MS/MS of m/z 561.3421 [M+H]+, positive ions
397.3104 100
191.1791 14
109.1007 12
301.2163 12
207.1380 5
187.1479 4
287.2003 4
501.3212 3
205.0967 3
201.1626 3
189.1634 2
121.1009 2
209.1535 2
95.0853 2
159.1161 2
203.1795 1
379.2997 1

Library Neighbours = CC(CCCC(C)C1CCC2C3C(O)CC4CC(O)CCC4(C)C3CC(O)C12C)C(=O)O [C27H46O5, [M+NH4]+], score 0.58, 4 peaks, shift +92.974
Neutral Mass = 560.3349
Candidate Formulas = C32H48O8 (-0.2 ppm), C35H51Cl2F (-0.6 ppm), C29H48F3N2O3P (-1.1 ppm), C27H50Cl2N6O2 (-4.3 ppm); 107 CHNOPSFCl formulas within 5 ppm
Formula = C32H48O8
Precursor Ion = C32H49O8+
Fragments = 501.3212 C30H45O6+; 397.3104 C27H41O2+; 301.2163 C20H29O2+; 287.2003 C19H27O2+; 207.1380 C13H19O2+; 191.1791 C14H23+; 187.1479 C14H19+; 109.1007 C8H13+
Np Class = Terpenoids > Triterpenoids > Dammarane and Protostane triterpenoids
Smiles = CC(=O)OC1CC2C3(C)CCC(OC(=O)CC(=O)O)C(C)(C)C3CCC2(C)C2(C)CCC(C3(C)CCC(=O)O3)C12
Instrument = Orbitrap ID-X
Collision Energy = NCE 15%
